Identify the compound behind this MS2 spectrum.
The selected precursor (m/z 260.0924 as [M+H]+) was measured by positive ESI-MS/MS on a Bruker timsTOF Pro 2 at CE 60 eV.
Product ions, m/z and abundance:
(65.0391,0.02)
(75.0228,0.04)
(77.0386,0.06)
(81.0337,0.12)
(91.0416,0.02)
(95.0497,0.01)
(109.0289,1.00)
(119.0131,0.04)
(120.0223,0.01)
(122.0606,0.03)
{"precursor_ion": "C14H14NO4+", "formula": "C14H13NO4", "smiles": "COC(=O)c1ccc(NC(=O)c2occc2C)cc1", "name": "methyl 4-(3-methylfuran-2-amido)benzoate"}
